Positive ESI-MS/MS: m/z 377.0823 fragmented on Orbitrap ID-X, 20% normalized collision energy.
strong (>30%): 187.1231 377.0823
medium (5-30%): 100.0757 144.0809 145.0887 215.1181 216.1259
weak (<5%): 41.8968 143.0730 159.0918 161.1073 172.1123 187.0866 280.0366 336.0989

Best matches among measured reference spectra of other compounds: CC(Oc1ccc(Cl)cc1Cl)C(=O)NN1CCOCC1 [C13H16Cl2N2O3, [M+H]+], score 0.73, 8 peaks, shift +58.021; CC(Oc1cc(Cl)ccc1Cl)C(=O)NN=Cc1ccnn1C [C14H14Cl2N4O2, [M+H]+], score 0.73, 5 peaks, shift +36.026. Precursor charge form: [M+H]+. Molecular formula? C19H18Cl2N2O2. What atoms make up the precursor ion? C19H19Cl2N2O2+. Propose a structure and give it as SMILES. CC(Oc1ccc(Cl)cc1Cl)C(=O)NN=C1CCCc2ccccc21.
